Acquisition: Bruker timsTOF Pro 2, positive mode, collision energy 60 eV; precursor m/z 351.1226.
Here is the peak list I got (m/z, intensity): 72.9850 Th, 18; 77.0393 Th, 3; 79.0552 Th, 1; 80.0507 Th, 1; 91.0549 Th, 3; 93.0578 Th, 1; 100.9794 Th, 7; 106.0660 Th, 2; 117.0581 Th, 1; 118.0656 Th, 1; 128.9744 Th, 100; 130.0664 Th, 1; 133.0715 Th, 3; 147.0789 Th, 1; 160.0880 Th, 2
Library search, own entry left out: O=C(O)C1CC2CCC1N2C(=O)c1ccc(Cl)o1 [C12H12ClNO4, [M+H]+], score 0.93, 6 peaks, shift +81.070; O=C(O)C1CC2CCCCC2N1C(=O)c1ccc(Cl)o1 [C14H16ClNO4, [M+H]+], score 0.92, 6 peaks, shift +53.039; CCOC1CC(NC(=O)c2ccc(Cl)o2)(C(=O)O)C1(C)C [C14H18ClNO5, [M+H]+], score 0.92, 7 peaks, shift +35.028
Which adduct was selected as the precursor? [M+H]+
Neutral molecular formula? C16H19ClN4O3
Top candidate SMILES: C1CC1C1CN(C(=O)c2ccc(Cl)o2)CC1c1nc(COC)n[nH]1
